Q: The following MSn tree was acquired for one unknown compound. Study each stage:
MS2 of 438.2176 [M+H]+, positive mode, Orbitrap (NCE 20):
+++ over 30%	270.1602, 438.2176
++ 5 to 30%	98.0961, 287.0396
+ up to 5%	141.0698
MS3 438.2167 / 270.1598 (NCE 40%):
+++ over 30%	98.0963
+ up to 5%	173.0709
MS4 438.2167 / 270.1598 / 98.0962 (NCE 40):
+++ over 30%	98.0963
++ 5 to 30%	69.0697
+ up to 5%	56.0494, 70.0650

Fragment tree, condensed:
C28H28N3O2+, minus C12H8O gives C16H20N3O+, minus C10H8N2O gives C6H12N+
Identify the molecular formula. C28H27N3O2
Assigned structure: O=C(Cc1cccc2ccccc12)N1CCC(Cn2nc(-c3ccccc3)ccc2=O)CC1
